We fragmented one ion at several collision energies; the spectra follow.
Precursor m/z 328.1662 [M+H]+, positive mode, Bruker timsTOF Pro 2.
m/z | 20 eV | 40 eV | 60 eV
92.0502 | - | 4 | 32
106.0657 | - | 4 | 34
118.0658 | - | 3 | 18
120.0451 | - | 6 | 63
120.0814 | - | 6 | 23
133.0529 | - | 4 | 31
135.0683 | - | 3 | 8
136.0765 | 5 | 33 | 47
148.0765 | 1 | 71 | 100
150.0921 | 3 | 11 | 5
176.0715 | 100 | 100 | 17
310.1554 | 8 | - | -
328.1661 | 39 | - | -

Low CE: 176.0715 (C10H10NO2+) most intense. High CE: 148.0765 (C9H10NO+) most intense.
{"fragments": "176.0715 C10H10NO2+, 150.0921 C9H12NO+, 148.0765 C9H10NO+, 136.0765 C8H10NO+, 133.0529 C8H7NO+, 120.0814 C8H10N+, 120.0451 C7H6NO+, 118.0658 C8H8N+", "formula": "C18H21N3O3", "smiles": "CN1CCOc2ccc(C(=O)NCC(CO)c3cccnc3)cc21"}
